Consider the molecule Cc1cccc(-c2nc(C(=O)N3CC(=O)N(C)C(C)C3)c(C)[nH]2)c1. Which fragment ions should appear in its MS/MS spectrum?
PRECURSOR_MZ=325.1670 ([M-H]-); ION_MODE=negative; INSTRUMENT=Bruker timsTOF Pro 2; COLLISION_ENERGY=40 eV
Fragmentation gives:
m/e | 96.046 | 114.057 | 170.085 | 171.093 | 198.080 | 228.115 | 268.145 | 325.168
rel_int | 6 | 8 | 31 | 100 | 13 | 59 | 12 | 15
assignment | C5H6NO- | - | C11H10N2- | C11H11N2- | C12H10N2O- | C13H14N3O- | C16H18N3O- | C18H21N4O2-
Ion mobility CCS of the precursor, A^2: 184.8
